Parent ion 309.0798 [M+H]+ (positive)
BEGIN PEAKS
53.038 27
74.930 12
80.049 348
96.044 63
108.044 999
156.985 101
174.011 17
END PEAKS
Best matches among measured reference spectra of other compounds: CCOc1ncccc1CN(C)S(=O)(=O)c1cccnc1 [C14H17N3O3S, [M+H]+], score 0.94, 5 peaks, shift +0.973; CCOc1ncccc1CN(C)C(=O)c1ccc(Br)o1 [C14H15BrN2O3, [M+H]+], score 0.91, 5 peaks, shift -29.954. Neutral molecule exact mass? 308.0728. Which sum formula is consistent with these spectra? C15H14ClFN2O2. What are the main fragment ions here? 156.985 C7H3ClFO+, 108.044 C6H6NO+, 96.044 C5H6NO+, 80.049 C5H6N+. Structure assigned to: 2-CHLORO-N-[(2-ETHOXYPYRIDIN-3-YL)METHYL]-5-FLUOROBENZAMIDE. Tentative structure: CCOc1ncccc1CNC(=O)c1cc(F)ccc1Cl. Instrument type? Orbitrap ID-X. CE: NCE 60%.
